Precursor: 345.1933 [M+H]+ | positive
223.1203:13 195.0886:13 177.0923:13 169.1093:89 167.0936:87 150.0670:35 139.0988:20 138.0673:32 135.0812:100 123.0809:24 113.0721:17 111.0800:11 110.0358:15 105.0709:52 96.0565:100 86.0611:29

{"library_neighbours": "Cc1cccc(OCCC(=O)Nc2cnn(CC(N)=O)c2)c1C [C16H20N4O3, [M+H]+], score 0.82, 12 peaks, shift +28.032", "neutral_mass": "344.1848", "formula": "C18H24N4O3", "fragments": "169.1093 C7H13N4O+; 167.0936 C7H11N4O+; 150.0670 C7H8N3O+; 138.0673 C6H8N3O+; 135.0812 C9H11O+; 105.0709 C8H9+; 96.0565 C4H6N3+; 86.0611 C4H8NO+", "groups": "amide; benzene ring; pyrazole", "smiles": "Cc1cc(C)cc(OCCC(=O)Nc2cnn(CC(=O)N(C)C)c2)c1", "name": "N-{1-[(dimethylcarbamoyl)methyl]-1H-pyrazol-4-yl}-3-(3,5-dimethylphenoxy)propanamide", "instrument": "Bruker timsTOF Pro 2", "collision_energy": "40 eV", "ccs": "194.3"}
